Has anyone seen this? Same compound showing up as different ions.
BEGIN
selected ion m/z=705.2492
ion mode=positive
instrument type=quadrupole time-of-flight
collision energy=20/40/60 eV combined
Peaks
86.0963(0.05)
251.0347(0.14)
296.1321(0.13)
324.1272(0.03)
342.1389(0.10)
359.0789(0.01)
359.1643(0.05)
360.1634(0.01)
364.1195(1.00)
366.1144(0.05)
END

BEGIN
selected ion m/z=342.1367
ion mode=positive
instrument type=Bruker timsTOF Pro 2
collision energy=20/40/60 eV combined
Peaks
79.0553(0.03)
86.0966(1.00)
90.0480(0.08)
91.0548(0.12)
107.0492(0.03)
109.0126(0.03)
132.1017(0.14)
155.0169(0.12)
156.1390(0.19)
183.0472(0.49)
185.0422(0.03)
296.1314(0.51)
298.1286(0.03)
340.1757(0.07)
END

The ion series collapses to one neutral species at 341.1300 from 705.2492 as [2M+Na]+, 341.1294 from 342.1367 as [M+H]+.
FORMULA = C16H23NO5S
FRAGMENTS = from the [2M+Na]+ precursor, 364.1195 C16H23NNaO5S+, 296.1321 C15H22NO3S+, 86.0963 C5H12N+
SMILES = C(=O)(Cc1cccc(S(=O)(=O)CC)c1)NC(CC(C)C)C(=O)O
NAME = (2R)-2-{2-[3-(ethanesulfonyl)phenyl]acetamido}-4-methylpentanoic acid
